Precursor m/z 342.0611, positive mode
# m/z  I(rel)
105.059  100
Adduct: [M+H]+
Formula: C15H13F2NO4S
Smiles: COC(=O)c1ccc(C)c(NS(=O)(=O)c2ccc(F)cc2F)c1
Instrument: Bruker timsTOF Pro 2
Collision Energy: 40 eV
Ccs: 176.0
